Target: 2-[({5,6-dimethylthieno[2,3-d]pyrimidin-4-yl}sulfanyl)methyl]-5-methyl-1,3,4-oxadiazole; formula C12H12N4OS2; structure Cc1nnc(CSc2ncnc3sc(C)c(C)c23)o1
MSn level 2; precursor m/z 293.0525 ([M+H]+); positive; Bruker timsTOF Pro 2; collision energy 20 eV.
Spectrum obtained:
163.033 4 C8H7N2S+
177.049 3
178.056 3
195.005 2 C8H7N2S2+
196.013 22 C8H8N2S2+
209.020 48 C9H9N2S2+
234.016 3
235.024 17
237.016 29
252.027 5
260.073 23
293.053 100 C12H13N4OS2+
